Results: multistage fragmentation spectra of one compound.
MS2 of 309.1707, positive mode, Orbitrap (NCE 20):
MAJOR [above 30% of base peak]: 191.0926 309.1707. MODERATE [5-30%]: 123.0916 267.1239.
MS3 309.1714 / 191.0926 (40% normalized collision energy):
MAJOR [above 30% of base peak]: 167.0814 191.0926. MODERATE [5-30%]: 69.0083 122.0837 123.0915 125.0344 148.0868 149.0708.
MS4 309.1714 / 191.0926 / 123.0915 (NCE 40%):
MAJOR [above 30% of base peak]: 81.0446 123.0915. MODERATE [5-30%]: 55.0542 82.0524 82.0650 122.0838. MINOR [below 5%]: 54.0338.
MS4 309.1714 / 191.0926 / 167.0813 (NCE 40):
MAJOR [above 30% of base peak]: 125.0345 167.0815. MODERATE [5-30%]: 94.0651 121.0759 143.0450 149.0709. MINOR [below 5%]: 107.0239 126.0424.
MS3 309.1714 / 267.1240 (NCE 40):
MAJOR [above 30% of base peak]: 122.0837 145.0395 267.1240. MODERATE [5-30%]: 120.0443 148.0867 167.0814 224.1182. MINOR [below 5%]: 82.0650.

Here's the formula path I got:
C18H21N4O+, minus C9H10 gives C9H11N4O+, minus C2N2O gives C7H11N2+
C18H21N4O+, minus C3H6 gives C15H15N4O+
adduct: [M+H]+
formula: C18H20N4O
smiles: CC(Cc1noc(-c2cnc3n2CCCC3)n1)c1ccccc1
